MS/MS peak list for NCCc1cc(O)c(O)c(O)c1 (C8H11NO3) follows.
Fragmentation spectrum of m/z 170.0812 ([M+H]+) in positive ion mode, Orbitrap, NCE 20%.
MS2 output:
107.0489 (6.4) C7H7O+, 109.0147 (2.6)
135.0439 (5.7) C8H7O2+, 153.0545 (100.0) C8H9O3+
